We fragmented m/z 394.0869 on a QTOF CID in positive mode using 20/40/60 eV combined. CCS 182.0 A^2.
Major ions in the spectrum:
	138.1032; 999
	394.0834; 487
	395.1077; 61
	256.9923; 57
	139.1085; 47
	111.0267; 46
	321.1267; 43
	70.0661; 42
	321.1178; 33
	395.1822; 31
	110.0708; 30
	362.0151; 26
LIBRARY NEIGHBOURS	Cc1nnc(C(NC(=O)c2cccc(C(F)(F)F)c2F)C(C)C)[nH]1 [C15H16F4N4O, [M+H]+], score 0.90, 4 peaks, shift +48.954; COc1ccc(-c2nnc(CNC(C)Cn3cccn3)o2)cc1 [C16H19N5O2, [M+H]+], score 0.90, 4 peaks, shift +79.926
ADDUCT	[M+Na]+
CANDIDATE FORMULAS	C15H21N3O4S2 (+0.9 ppm), C17H23Cl2N3S (-3.5 ppm), C18H23ClFNS2 (+8.7 ppm); 120 CHNOPSFCl formulas within 10 ppm
FORMULA	C15H21N3O4S2
SMILES	CCn1nc(C)c(NS(=O)(=O)c2cc(S(C)(=O)=O)ccc2C)c1C
NAME	N-(1-ethyl-3,5-dimethyl-1H-pyrazol-4-yl)-5-methanesulfonyl-2-methylbenzene-1-sulfonamide
